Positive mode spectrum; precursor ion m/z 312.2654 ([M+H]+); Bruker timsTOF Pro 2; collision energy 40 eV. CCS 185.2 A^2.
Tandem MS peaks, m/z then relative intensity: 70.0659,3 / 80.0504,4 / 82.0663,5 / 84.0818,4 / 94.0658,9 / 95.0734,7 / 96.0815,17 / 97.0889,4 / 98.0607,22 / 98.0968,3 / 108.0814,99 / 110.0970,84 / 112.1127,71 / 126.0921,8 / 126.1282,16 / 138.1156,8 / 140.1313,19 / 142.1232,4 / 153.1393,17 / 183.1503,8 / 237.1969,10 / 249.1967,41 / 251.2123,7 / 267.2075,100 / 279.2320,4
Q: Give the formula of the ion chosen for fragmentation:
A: C17H34N3O2+
Q: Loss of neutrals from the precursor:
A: C2H7N (dimethylamine or ethylamine) to 267.2075
Q: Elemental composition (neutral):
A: C17H33N3O2
Q: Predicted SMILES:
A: CN(C)CC1(O)CCN(CC(=O)NCC2CCCCC2)CC1
Q: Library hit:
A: N-(cyclohexylmethyl)-2-{4-[(dimethylamino)methyl]-4-hydroxypiperidin-1-yl}acetamide
